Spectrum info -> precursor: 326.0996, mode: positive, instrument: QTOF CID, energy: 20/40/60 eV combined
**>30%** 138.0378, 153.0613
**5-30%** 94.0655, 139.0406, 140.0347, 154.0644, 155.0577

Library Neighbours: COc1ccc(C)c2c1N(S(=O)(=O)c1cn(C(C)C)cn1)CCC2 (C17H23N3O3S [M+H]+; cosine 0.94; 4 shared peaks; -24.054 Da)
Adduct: [M+H]+
Formula: C14H19N3O2S2
Name: N-methyl-N-[4-(methylsulfanyl)phenyl]-1-(propan-2-yl)-1H-imidazole-4-sulfonamide
Smiles: CSc1ccc(N(C)S(=O)(=O)c2cn(C(C)C)cn2)cc1
